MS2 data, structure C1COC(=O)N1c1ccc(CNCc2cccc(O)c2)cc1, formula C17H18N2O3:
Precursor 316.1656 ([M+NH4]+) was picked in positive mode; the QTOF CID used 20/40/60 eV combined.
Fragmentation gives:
```
159.056 / 1000 (C9H7N2O+)
131.061 / 314 (C8H7N2+)
316.166 / 150
177.066 / 108 (C9H9N2O2+)
116.037 / 37 (C7H4N2+)
104.050 / 25 (C7H6N+)
90.034 / 22 (C6H4N+)
```
Ion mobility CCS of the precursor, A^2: 174.9
